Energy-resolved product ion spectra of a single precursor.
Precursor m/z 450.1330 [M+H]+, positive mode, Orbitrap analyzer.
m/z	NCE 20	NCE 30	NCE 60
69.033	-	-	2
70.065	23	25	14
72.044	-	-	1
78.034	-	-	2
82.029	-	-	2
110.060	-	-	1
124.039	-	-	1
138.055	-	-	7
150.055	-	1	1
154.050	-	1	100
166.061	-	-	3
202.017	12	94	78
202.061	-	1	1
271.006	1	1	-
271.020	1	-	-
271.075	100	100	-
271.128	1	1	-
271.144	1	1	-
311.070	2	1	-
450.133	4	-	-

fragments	271.075 C11H15N2O4S+, 202.017 C7H8NO4S+, 70.065 C4H8N+
formula	C20H23N3O7S
smiles	c1c(S(=O)(=O)N2CCCC2C(=O)Nc2ccc3c(c2)OCCO3)cc(C(=O)OC)n1C
